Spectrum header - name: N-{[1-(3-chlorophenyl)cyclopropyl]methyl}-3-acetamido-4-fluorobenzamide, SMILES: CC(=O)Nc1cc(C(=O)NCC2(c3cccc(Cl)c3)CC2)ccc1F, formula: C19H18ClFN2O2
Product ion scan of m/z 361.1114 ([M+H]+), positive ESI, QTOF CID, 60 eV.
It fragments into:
INTENSE [over 30%] | 110.041 [C6H5FN+]
MODERATE [5 to 30%] | 138.036 [C7H5FNO+]; 90.034; 125.016; 129.070 [C10H9+]; 130.078 [C10H10+]; 115.055 [C9H7+]; 112.056 [C6H7FN+]; 83.030; 180.046 [C9H7FNO2+]; 128.063; 137.016 [C8H6Cl+]; 102.047 [C8H6+]; 152.051 [C8H7FNO+]
FAINT [up to 5%] | 124.056 [C7H7FN+]; 127.055
